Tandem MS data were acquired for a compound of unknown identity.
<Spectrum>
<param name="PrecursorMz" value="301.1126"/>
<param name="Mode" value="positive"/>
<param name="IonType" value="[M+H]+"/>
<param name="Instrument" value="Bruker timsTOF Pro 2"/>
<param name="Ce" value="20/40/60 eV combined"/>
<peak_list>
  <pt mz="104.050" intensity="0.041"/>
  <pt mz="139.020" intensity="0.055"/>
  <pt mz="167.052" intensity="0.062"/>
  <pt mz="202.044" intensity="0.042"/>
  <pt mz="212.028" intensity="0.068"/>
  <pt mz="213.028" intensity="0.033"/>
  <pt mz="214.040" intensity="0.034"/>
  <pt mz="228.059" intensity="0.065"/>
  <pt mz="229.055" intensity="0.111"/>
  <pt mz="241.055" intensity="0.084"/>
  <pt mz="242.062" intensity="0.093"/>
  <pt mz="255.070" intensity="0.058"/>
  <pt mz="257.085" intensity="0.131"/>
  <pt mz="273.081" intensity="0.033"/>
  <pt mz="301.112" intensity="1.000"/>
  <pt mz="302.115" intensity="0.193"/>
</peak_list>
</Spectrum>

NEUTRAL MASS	300.1045
PRECURSOR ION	C15H17N4OS+
FRAGMENTS	257.085 C13H13N4S+, 241.055 C12H9N4S+, 229.055 C11H9N4S+
FORMULA	C15H16N4OS
RDBE	10
GROUPS	alcohol; benzene ring; pyrimidine
NAME	2-[ethyl({3-phenyl-[1,2]thiazolo[4,5-d]pyrimidin-7-yl})amino]ethan-1-ol
SMILES	CCN(CCO)c1ncnc2c(-c3ccccc3)nsc12
